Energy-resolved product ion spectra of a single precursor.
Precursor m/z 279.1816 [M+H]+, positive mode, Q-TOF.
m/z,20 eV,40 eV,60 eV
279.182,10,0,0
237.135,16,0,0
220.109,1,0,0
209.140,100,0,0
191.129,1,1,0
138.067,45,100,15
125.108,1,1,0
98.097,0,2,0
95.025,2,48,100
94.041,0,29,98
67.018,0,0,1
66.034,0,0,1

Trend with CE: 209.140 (C10H17N4O+) dominant early, 95.025 (C4H3N2O+) dominant late.
{"fragments": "237.135 C11H17N4O2+, 209.140 C10H17N4O+, 138.067 C6H8N3O+, 95.025 C4H3N2O+, 94.041 C4H4N3+", "formula": "C14H22N4O2", "smiles": "CCCC1C(=O)NCCN1C(=O)c1ccnn1C(C)C"}
